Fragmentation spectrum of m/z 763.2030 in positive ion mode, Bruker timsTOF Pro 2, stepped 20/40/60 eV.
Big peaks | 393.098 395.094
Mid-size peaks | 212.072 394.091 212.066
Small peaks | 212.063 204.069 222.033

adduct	[2M+Na]+
formula	C20H19ClN2O3
smiles	Cc1cccc2[nH]cc(CC(=O)N(CC(=O)O)Cc3ccc(Cl)cc3)c12
